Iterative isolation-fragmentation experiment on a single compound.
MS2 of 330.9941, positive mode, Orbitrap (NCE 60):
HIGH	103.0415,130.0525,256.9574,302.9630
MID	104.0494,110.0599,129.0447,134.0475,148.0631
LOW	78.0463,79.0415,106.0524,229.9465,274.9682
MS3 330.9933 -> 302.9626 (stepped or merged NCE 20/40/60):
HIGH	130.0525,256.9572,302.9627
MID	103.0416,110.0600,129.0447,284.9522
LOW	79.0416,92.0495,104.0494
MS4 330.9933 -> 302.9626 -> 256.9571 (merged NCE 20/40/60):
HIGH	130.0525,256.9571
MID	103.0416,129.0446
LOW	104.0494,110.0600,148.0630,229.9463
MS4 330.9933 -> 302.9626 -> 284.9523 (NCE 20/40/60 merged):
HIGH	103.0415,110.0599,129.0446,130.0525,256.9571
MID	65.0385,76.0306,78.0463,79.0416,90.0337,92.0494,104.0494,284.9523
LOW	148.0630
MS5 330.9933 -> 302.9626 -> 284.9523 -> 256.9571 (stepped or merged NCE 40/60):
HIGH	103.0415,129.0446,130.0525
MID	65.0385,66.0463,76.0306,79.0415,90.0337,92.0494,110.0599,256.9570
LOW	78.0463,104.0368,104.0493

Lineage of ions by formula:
C11H12IN2O2+ -(C2H4)-> C9H8IN2O2+ -(CH2O2)-> C8H6IN2+
C11H12IN2O2+ -(C2H4)-> C9H8IN2O2+ -(H2O)-> C9H6IN2O+ -(CO)-> C8H6IN2+
ADDUCT: [M+H]+
FORMULA: C11H11IN2O2
SMILES: CCOC(=O)c1nc2cc(C)ccn2c1I
